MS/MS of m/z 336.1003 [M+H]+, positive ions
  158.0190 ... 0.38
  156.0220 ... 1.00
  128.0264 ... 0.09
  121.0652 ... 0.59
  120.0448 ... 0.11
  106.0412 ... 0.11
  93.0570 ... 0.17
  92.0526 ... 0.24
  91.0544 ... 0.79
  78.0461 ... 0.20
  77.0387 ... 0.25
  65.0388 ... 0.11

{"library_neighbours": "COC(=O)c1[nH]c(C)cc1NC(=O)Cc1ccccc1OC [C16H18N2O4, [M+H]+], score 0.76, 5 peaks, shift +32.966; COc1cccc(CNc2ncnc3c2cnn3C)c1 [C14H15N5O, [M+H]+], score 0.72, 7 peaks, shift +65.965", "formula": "C17H18ClNO4", "fragments": "156.0220 C7H7ClNO+; 121.0652 C8H9O+; 91.0544 C7H7+; 78.0461 C6H6+; 77.0387 C6H5+", "name": "N-(3-chloro-4-hydroxyphenyl)-2-[(3-methoxyphenyl)methoxy]propanamide", "smiles": "COc1cccc(COC(C)C(=O)Nc2ccc(O)c(Cl)c2)c1", "instrument": "Bruker timsTOF Pro 2", "collision_energy": "60 eV", "ccs": "172.9"}
